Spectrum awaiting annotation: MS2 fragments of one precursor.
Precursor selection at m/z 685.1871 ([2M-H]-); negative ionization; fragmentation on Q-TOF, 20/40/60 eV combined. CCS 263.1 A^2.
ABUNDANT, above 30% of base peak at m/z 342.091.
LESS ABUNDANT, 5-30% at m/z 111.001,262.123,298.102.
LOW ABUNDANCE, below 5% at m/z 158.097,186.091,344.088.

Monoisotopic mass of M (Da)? 343.0975
What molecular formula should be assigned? C19H18ClNO3
Note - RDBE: 11
Functional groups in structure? carboxylic acid, amide, benzene ring, piperidine, aryl chloride
Deduced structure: c1ccc(C2CCN(C(=O)c3ccc(Cl)cc3)CC2)c(C(=O)O)c1
Name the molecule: 2-[1-(4-chlorobenzoyl)piperidin-4-yl]benzoic acid
